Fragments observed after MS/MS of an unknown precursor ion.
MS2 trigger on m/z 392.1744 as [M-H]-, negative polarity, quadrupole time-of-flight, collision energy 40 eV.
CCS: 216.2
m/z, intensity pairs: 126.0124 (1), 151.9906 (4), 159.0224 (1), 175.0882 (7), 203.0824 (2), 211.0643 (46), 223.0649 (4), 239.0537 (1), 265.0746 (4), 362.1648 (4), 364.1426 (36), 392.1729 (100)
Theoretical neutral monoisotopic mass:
393.1819
Precursor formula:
C20H27ClN3O3-
Fragmentation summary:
364.1426 C18H23ClN3O3-, 362.1648 C19H25ClN3O2-, 265.0746 C13H14ClN2O2-, 211.0643 C10H12ClN2O-, 175.0882 C10H11N2O-
Annotation, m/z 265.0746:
C13H14ClN2O2-
Observed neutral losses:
C2H4 (ethylene) to 364.1426; CH2O (formaldehyde) to 362.1648
Proposed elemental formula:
C20H28ClN3O3
What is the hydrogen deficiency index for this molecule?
8
Functional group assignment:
amide; tertiary amine; benzene ring; morpholine; aryl chloride
Structure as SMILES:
C1OCCN(CC2CCC2)C1C(=O)Nc1ccc(C(=O)NCCC)c(Cl)c1
